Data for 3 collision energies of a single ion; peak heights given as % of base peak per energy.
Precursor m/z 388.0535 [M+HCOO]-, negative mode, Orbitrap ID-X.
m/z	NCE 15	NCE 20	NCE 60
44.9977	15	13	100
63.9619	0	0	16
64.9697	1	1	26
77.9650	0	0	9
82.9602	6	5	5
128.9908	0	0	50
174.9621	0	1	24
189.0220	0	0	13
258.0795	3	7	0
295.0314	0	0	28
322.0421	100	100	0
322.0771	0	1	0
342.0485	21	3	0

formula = C14H15ClFN3O2S
smiles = c1cc(F)c(S(=O)(=O)N2CCCC(c3ncc[nH]3)C2)cc1Cl
name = 1-(5-chloro-2-fluorobenzenesulfonyl)-3-(1H-imidazol-2-yl)piperidine
